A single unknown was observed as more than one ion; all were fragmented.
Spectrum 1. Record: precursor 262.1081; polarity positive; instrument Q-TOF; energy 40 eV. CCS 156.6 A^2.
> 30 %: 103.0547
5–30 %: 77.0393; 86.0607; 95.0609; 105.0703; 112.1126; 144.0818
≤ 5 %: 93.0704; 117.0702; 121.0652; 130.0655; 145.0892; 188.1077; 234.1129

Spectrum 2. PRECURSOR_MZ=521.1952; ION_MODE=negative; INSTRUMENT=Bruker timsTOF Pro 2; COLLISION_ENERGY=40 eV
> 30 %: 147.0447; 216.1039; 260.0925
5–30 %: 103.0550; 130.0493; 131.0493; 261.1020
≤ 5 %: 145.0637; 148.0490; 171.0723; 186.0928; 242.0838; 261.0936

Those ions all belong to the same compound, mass 261.1008 from 262.1081 as [M+H]+, 261.1012 from 521.1952 as [2M-H]-.
1. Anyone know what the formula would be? C14H15NO4
2. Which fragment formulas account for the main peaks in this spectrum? from the [M+H]+ precursor, 144.0818 C10H10N+; 105.0703 C8H9+; 103.0547 C8H7+; 86.0607 C4H8NO+; 77.0393 C6H5+
3. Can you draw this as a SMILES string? O=C(O)C1COCCN1C(=O)C1Cc2ccccc21
